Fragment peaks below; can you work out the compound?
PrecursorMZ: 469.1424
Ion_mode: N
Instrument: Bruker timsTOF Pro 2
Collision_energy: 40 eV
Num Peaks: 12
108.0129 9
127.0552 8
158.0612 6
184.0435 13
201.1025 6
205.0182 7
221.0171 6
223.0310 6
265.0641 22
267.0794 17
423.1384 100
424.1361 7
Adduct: [M+HCOO]-
Neutral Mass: 424.1457
Fragments: 423.1384 C23H23N2O4S-; 267.0794 C12H15N2O3S-; 265.0641 C12H13N2O3S-; 184.0435 C8H10NO2S-; 158.0612 C10H8NO-; 127.0552 C10H7-; 108.0129 C2H6NO2S-
Neutral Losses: CH2O2 (formic acid from the adduct) to 423.1384
Formula: C23H24N2O4S
Smiles: CCNS(=O)(=O)c1cccc(C(=O)N2CC(OCc3cccc4ccccc34)C2)c1
